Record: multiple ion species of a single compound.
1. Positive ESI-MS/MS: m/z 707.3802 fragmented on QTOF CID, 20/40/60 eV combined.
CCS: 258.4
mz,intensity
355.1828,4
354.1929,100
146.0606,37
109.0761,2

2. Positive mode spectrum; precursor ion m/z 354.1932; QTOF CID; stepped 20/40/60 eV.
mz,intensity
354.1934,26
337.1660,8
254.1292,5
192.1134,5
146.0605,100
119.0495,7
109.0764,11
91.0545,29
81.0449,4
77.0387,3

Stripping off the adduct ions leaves 353.1865 from 707.3802 as [2M+H]+; 353.1859 from 354.1932 as [M+H]+.
formula	C19H23N5O2
fragments	from the [M+H]+ precursor, 337.1660 C19H21N4O2+, 146.0605 C9H8NO+, 119.0495 C8H7O+, 109.0764 C6H9N2+, 91.0545 C7H7+
smiles	CCn1nccc1C1NC(=O)CCC1NCc1ccc(OC)c(C#N)c1
